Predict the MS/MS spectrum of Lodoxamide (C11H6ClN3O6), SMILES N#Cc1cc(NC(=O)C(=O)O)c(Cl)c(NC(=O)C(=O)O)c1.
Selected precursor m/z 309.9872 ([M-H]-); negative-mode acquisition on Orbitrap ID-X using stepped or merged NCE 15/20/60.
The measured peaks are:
238.0018  12 / 166.0172  100 / 130.0407  32 / 129.0329  8
